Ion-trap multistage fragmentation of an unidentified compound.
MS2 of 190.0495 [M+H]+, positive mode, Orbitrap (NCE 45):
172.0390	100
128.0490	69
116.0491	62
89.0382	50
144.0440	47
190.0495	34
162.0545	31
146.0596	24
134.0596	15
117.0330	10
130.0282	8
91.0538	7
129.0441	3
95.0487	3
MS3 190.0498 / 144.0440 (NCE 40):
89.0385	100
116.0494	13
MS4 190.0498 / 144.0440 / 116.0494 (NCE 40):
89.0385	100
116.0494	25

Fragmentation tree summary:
C10H8NO3+, minus CH2O2 gives C9H6NO+, minus CO gives C8H6N+
Assigned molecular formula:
C10H7NO3
Compound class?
Isoquinolines and derivatives
Output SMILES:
OC(=O)c1c[nH]c(=O)c2ccccc12
